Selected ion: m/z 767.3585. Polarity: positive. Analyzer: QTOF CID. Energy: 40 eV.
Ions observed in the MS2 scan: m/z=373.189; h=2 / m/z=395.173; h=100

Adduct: [2M+Na]+
Neutral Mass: 372.1838
Formula: C24H24N2O2
